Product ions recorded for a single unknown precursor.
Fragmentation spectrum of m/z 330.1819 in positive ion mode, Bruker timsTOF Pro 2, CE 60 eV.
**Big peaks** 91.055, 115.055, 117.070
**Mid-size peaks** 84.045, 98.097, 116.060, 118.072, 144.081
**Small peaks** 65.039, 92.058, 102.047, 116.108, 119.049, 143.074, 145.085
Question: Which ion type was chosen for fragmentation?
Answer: [M+H]+
Question: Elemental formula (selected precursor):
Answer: C18H24N3O3+
Question: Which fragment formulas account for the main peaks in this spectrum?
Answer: 144.081 C10H10N+; 143.074 C10H9N+; 98.097 C6H12N+; 91.055 C7H7+; 84.045 C4H6NO+
Question: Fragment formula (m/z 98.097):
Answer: C6H12N+
Question: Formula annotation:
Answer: C18H23N3O3
Question: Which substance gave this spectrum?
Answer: 2,6-dimethyl-N-{[2-(4-methylphenyl)-1,3-oxazol-4-yl]methyl}morpholine-4-carboxamide
Question: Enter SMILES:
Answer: Cc1ccc(-c2nc(CNC(=O)N3CC(C)OC(C)C3)co2)cc1
